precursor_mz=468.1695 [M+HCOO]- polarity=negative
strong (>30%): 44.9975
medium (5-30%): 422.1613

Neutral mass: 423.1714. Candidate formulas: C24H26ClN3O2 (-0.1 ppm), C11H25ClF3N9O3 (-1.9 ppm), C14H26F5N5O2S (-3.4 ppm); 72 CHNOPSFCl formulas within 5 ppm. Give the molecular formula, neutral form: C24H26ClN3O2. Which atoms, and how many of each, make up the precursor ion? C25H27ClN3O4-. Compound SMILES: C(=O)(COc1ccc(Cl)cc1)NCC(c1cccn1C)N1CCc2ccccc2C1. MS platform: Orbitrap ID-X. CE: 15% (normalized).
